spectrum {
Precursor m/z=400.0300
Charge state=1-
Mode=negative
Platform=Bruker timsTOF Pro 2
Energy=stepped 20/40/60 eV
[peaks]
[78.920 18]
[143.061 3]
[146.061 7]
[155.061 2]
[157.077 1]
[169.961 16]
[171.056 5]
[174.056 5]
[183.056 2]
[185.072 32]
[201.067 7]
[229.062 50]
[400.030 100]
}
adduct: [M-H]-
formula: C18H16BrN3O3
smiles: O=C(CNC(=O)c1ccc2c(c1)CCC(=O)N2)Nc1ccc(Br)cc1
name: N-(4-bromophenyl)-2-[(2-oxo-1,2,3,4-tetrahydroquinolin-6-yl)formamido]acetamide
